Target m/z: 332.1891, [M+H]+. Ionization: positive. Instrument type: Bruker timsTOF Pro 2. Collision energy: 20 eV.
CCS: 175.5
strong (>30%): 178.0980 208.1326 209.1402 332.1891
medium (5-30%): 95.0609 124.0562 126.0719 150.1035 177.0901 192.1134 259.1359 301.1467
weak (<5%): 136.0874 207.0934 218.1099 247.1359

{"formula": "C17H22FN5O", "smiles": "CC(NC1CCC(=O)N(C)C1c1ccnn1C)c1cncc(F)c1"}
